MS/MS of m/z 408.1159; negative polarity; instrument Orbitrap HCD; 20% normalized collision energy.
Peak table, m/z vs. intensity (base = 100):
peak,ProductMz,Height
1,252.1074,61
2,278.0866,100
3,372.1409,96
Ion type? [M+Cl]-. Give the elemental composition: C19H23N3O3S. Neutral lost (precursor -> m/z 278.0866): C5H7ClN2. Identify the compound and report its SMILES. C1CCCCC1S(=O)(=O)Cc1cccc(NC(=O)Nc2cccnc2)c1.
